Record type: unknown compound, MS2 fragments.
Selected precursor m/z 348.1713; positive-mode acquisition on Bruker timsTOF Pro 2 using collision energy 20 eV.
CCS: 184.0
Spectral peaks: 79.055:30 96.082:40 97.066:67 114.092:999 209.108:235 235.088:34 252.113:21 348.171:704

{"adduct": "[M+H]+", "neutral_mass": "347.1634", "precursor_ion": "C21H22N3O2+", "fragments": "209.108 C14H13N2+, 114.092 C6H12NO+, 97.066 C6H9O+", "formula": "C21H21N3O2", "smiles": "O=C(Nc1c(-c2ccccc2)[nH]c2ccccc12)NC1CC2CCC1O2"}
